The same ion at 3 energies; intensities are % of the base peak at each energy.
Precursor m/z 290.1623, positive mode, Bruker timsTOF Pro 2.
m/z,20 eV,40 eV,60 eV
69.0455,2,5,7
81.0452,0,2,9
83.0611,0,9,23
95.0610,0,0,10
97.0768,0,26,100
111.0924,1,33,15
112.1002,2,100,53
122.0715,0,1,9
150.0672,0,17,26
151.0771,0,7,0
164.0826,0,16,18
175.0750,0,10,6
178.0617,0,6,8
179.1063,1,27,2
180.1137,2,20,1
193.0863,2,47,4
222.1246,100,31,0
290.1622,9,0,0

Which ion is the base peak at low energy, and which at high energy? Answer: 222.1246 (C11H16N3O2+) and 97.0768 (C5H9N2+), respectively.
State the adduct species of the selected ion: [M+H]+
What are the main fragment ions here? 222.1246 C11H16N3O2+; 193.0863 C9H11N3O2+; 180.1137 C9H14N3O+; 164.0826 C8H10N3O+; 150.0672 C7H8N3O+; 112.1002 C6H12N2+; 111.0924 C6H11N2+; 97.0768 C5H9N2+
Chemical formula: C14H19N5O2
Suggested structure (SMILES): N1(CC)CCN(C(=O)c2cc(C)on2)CC1c1ncc[nH]1
